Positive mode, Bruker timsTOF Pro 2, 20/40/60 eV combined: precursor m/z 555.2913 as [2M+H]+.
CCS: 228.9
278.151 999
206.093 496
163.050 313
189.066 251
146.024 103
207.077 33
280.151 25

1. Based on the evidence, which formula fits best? C14H19N3O3
2. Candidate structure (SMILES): CC1(C)COCCN1C(=O)c1cccc(NC(N)=O)c1
